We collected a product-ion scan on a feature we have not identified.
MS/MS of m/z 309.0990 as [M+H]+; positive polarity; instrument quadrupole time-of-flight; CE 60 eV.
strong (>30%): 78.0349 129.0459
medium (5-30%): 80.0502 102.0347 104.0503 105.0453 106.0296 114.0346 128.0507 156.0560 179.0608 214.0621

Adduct [M+H]+ -> M = 309.0990 - 1.0073 = 308.0917 Da
The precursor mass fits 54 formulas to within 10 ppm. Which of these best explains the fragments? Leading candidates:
C9H12N10OS +0.3 ppm, 100%
C16H12N4O3 +2.5 ppm, 100%
C10H13N8O2P +5.9 ppm, 100%
Coverage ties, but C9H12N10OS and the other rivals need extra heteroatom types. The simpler C16H12N4O3 is right (+2.5 ppm; RDBE 13).
My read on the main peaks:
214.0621 C11H8N3O2+, loss of C5H5NO
156.0560 C9H6N3+, loss of C7H7NO3
129.0459 C8H5N2+, loss of C8H8N2O3
106.0296 C6H4NO+, loss of C10H9N3O2
105.0453 C6H5N2+, loss of C10H8N2O3
80.0502 C5H6N+, loss of C11H7N3O3
78.0349 C5H4N+, loss of C11H9N3O3
Proposed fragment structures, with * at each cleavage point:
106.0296 *C(=O)c1cccnc1
80.0502 *c1cccnc1
78.0349 *c1cccnc1
Pretty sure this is N-[4-(1,3-dioxaindan-5-yl)-1H-pyrazol-5-yl]pyridine-3-carboxamide, C16H12N4O3, SMILES O=C(Nc1[nH]ncc1-c1ccc2c(c1)OCO2)c1cccnc1.
